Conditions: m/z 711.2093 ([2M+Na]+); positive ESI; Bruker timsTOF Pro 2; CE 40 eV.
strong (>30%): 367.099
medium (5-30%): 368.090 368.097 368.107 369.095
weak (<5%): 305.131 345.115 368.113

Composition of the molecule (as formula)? C17H17FN4OS
Precursor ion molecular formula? C34H34F2N8NaO2S2+
